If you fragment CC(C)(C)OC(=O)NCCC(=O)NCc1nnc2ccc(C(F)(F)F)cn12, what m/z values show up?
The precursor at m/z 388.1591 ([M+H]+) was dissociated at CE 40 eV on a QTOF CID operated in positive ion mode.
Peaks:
188.043:309[C7H5F3N3+] 200.044:857[C8H5F3N3+] 217.071:999[C8H8F3N4+] 259.080:256[C10H10F3N4O+] 271.080:97 288.107:21[C11H13F3N5O+]
CCS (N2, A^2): 179.4
